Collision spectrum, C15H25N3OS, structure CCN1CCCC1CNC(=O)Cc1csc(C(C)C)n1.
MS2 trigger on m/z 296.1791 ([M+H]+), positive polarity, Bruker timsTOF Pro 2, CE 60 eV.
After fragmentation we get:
> 30 %: 140.0532 / 112.1124 / 84.0808 / 70.9951
5–30 %: 168.0485 / 153.0244 / 152.0172 / 110.0963 / 98.0964 / 82.0652 / 70.0650
≤ 5 %: 125.0294 / 98.0054 / 97.0885
